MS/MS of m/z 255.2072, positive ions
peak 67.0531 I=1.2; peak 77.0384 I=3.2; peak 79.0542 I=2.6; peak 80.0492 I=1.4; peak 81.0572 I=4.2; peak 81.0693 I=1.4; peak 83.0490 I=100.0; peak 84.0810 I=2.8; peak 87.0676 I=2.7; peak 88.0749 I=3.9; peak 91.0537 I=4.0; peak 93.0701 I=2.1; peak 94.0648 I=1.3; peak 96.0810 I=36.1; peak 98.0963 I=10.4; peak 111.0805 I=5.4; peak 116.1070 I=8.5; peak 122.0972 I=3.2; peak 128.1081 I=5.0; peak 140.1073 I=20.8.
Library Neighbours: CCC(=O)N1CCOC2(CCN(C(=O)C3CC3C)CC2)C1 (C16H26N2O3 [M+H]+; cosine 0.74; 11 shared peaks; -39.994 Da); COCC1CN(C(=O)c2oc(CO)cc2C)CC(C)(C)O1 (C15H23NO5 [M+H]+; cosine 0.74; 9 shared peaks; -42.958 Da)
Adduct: [M+H]+
Candidate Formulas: C14H26N2O2 (+1.9 ppm), C7H23FN8O (+8.0 ppm)
Formula: C14H26N2O2
Smiles: C1COC2CC(NCC(C)(C)C(=O)NCC)C2C1
Name: N-ethyl-2,2-dimethyl-3-({2-oxabicyclo[4.2.0]octan-7-yl}amino)propanamide
Instrument: Bruker timsTOF Pro 2
Collision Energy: 40 eV
Ccs: 161.0
